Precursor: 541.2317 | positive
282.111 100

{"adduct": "[2M+Na]+", "formula": "C15H17NO3", "fragments": "282.111 C15H17NNaO3+", "instrument": "Bruker timsTOF Pro 2", "collision_energy": "stepped 20/40/60 eV", "ccs": "227.4"}
